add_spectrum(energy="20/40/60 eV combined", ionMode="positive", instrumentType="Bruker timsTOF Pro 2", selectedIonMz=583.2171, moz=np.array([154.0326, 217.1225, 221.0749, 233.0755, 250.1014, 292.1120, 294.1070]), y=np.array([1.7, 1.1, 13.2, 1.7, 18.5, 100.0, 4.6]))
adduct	[2M+H]+
neutral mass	291.1041
formula	C14H17N3O2S
precursor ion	C28H35N6O4S2+
smiles	CC(=O)N1CCC(c2nc(-c3c(C)noc3C)cs2)C1
